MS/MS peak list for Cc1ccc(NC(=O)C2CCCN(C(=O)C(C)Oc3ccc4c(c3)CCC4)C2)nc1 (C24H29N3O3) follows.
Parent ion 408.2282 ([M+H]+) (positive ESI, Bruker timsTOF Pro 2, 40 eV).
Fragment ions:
161.097 100 = C11H13O+; 166.087 65 = C9H12NO2+; 109.077 64 = C6H9N2+; 112.076 57 = C6H10NO+; 138.092 46 = C8H12NO+; 218.130 35 = C12H16N3O+; 84.082 32 = C5H10N+; 272.166 26 = C17H22NO2+
Ion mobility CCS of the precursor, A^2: 190.8
